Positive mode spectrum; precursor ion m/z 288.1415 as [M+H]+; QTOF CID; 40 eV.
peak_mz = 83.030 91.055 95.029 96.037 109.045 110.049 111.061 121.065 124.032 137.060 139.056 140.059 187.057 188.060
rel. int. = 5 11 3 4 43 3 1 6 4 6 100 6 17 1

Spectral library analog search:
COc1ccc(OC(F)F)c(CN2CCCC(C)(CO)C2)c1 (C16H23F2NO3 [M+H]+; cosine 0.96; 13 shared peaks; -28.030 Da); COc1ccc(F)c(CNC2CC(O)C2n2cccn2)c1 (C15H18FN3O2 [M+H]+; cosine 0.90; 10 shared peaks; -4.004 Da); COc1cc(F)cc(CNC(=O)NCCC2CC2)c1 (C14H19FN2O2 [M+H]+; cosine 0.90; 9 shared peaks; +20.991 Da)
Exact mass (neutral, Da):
287.1333
Possible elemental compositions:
C17H21NOS (-0.6 ppm), C9H23ClFN5S (-1.6 ppm), C14H19F2NO3 (+3.2 ppm), C9H20ClF2N5O (+6.2 ppm); 22 CHNOPSFCl formulas within 10 ppm
Chemical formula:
C14H19F2NO3
Proposed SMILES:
COc1ccc(OC(F)F)c(CNC2CCC(O)C2)c1
